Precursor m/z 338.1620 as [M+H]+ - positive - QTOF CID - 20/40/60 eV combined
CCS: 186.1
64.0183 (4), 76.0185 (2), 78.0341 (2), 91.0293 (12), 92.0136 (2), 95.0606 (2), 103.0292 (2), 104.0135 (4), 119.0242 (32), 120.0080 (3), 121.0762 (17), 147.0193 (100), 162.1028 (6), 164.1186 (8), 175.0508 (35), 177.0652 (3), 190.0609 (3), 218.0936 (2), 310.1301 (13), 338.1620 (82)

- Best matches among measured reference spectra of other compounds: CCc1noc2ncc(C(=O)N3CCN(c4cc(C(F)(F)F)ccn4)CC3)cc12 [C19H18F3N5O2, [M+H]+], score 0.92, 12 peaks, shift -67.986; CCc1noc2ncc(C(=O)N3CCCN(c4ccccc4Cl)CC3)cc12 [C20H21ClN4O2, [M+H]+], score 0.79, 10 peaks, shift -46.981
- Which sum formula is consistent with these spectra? C18H19N5O2
- Major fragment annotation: 310.1301 C16H16N5O2+; 175.0508 C9H7N2O2+; 147.0193 C7H3N2O2+; 121.0762 C7H9N2+; 119.0242 C6H3N2O+
- Structure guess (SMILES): CCc1noc2ncc(C(=O)N3CCN(c4ccccn4)CC3)cc12
